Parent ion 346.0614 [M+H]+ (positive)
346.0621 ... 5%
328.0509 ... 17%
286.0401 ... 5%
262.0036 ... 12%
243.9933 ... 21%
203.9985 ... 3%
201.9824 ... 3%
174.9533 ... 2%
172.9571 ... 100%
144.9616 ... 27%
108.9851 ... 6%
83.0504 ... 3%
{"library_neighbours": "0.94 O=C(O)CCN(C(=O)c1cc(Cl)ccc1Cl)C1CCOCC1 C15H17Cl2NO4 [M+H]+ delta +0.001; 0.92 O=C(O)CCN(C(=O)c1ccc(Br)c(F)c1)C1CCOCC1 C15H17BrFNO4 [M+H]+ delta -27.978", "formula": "C15H17Cl2NO4", "precursor_ion": "C15H18Cl2NO4+", "smiles": "O=C(O)CCN(C(=O)c1cccc(Cl)c1Cl)C1CCOCC1", "instrument": "Bruker timsTOF Pro 2", "collision_energy": "stepped 20/40/60 eV", "ccs": "171.6"}
